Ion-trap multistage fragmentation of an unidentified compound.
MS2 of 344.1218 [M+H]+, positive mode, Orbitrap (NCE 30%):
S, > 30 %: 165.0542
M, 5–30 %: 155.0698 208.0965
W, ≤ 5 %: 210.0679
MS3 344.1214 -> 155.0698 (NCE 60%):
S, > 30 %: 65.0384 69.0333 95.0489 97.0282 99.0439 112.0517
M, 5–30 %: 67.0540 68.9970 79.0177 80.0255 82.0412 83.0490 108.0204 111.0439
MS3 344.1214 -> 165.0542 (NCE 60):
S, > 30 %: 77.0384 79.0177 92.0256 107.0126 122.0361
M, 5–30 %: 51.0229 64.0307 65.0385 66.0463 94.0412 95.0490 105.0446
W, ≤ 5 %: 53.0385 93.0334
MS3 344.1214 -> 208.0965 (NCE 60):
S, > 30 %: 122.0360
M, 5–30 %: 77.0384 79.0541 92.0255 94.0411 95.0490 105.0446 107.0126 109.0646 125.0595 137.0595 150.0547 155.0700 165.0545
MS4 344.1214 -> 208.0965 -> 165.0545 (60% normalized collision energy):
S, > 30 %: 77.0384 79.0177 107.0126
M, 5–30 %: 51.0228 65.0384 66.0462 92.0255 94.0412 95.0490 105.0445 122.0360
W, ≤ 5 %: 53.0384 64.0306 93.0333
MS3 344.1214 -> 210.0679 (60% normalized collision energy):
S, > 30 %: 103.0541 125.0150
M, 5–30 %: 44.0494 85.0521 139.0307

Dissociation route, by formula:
C15H17F3N3O3+ -(C6H8F3N3)-> C9H9O3+
C15H17F3N3O3+ -(C4H3F3N2)-> C11H14NO3+ -(C2H5N)-> C9H9O3+
- So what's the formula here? C15H16F3N3O3
- Structural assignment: COc1cc(OC)cc(C(=O)NCCn2ccc(C(F)(F)F)n2)c1
